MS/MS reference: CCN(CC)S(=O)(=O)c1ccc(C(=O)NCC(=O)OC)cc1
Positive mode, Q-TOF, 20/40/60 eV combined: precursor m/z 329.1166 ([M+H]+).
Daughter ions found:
Major: 240.069
Moderate: 77.039 92.017 105.034 120.048 133.089 176.108
Minor: 242.065
CCS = 180.5
